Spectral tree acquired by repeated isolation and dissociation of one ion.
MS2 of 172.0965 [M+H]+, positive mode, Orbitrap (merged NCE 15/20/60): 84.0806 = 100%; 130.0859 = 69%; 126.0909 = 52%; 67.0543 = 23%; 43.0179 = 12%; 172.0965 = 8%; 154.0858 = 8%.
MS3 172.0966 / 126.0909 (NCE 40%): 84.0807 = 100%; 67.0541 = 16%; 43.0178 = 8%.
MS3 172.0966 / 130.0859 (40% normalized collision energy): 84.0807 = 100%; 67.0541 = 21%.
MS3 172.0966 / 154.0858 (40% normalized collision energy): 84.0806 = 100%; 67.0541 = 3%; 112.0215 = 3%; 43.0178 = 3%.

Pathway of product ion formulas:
C8H14NO3+, minus CH2O2 gives C7H12NO+
C8H14NO3+, minus C2H2O gives C6H12NO2+
C8H14NO3+, minus H2O gives C8H12NO2+
Q: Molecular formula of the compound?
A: C8H13NO3
Q: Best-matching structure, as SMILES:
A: CC(=O)NC1(C(=O)O)CCCC1
